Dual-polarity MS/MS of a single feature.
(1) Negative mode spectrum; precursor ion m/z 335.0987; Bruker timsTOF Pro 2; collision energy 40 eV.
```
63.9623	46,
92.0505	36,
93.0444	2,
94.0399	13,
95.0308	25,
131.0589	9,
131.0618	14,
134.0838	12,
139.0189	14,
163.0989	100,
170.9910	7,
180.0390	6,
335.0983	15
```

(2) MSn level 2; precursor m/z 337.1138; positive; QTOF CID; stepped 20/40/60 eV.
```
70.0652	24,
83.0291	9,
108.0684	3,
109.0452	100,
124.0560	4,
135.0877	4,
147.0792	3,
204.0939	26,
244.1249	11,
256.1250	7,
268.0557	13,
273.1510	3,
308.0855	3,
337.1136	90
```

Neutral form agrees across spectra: 336.1060 from 335.0987 as [M-H]-, 336.1065 from 337.1138 as [M+H]+.
formula: C15H17FN4O2S
fragments: from the [M+H]+ precursor, 308.0855 C14H15FN3O2S+, 268.0557 C11H11FN3O2S+, 109.0452 C7H6F+, 108.0684 C6H8N2+, 70.0652 C4H8N+
smiles: O=S(=O)(Cc1cccc(F)c1)Nc1ccc(C2CCCN2)nn1
name: 1-(3-fluorophenyl)-N-[6-(pyrrolidin-2-yl)pyridazin-3-yl]methanesulfonamide
